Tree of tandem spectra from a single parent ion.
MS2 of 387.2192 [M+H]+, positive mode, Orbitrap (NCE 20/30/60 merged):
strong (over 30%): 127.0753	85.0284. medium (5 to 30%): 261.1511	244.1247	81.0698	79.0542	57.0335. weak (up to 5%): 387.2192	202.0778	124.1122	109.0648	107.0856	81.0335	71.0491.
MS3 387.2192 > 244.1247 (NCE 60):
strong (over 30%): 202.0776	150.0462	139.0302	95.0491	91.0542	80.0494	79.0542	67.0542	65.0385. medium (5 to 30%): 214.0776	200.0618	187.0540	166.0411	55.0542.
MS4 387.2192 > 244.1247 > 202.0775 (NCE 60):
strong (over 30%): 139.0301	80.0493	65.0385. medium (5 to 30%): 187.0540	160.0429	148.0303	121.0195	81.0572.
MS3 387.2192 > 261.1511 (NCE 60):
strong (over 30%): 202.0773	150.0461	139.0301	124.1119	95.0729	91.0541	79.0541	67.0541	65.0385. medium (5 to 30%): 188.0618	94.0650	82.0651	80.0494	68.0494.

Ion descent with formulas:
C21H28FN4O2+ -(C7H13NO2)-> C14H15FN3+ -(C3H6)-> C11H9FN3+
C21H28FN4O2+ -(C7H10O2)-> C14H18FN4+
Formula: C21H27FN4O2
Smiles: N#Cc1cnc(N2CCC(C3(NC(=O)CCC4CCCO4)CC3)CC2)c(F)c1
